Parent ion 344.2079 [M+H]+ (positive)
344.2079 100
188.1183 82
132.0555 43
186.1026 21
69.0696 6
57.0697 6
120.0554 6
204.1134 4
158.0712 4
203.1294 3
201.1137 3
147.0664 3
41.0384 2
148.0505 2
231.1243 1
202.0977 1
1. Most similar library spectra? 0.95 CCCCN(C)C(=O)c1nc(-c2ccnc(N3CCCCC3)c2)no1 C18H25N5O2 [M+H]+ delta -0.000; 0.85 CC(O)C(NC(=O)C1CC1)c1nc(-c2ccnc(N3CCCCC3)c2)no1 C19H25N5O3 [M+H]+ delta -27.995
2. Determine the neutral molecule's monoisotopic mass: 343.2008
3. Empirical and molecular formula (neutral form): C18H25N5O2
4. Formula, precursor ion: C18H26N5O2+
5. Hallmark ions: 57.0697 = butyl cation
6. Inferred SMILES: CC(C)(C)C(=O)NCc1nc(-c2ccc(N3CCCCC3)nc2)no1
7. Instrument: Orbitrap ID-X
8. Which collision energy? NCE 20/45/60 merged
